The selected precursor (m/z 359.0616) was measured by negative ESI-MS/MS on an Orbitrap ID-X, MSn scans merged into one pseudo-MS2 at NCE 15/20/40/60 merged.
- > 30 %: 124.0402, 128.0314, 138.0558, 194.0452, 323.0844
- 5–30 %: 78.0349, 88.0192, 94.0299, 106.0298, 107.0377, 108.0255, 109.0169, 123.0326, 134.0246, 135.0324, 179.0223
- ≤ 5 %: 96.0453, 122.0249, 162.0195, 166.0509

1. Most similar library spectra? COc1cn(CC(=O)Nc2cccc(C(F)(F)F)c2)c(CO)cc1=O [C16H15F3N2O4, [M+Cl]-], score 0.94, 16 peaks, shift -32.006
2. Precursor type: [M+Cl]-
3. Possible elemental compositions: C15H14F2N2O4 (+0.1 ppm), C11H19ClFN4O2P (+1.2 ppm), C15H20ClF3S (-1.3 ppm), C10H17F5N2O2S (-2.7 ppm), C15H18Cl2N4 (+4.2 ppm); 38 CHNOPSFCl formulas within 5 ppm
4. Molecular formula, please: C15H14F2N2O4
5. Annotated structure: C(=O)(Cn1cc(OC)c(=O)cc1CO)Nc1ccc(F)cc1F
